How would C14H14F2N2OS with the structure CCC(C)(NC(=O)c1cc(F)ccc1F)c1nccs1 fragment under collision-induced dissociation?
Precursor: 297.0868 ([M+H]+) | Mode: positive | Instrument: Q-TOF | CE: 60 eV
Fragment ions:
98.007 100
99.014 71
125.030 70
140.054 41
124.022 35
112.022 21
86.006 16 C3H4NS+
113.021 16 C6H3F2+
